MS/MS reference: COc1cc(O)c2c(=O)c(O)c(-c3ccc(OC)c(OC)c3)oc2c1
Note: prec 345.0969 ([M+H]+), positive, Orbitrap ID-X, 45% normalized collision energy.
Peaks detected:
> 30 %: 329.0656 [C17H13O7+], 345.0966 [C18H17O7+]. 5–30 %: 153.0544, 165.0545 [C9H9O3+], 167.0338 [C8H7O4+], 284.0681 [C16H12O5+], 285.0760 [C16H13O5+], 300.0628 [C16H12O6+], 301.0709 [C16H13O6+], 312.0631 [C17H12O6+], 313.0709 [C17H13O6+], 330.0735 [C17H14O7+].
